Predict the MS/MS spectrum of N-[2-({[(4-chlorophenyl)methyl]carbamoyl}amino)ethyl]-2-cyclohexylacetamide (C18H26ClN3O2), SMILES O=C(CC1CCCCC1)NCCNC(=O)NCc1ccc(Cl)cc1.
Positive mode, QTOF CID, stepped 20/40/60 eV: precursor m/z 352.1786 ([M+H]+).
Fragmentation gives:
idx;M/Z;norm. int.;assignment
1;86.0613;2;C4H8NO+
2;87.0565;39;C3H7N2O+
3;97.1024;21;C7H13+
4;125.0163;61;C7H6Cl+
5;125.0971;9;C8H13O+
6;142.0428;15;C7H9ClN+
7;168.1392;100;C10H18NO+
8;185.1655;49;C10H21N2O+
9;211.0641;6;C10H12ClN2O+
10;211.1447;44;C11H19N2O2+
11;228.0912;3;C10H15ClN3O+
12;352.1803;3;C18H27ClN3O2+
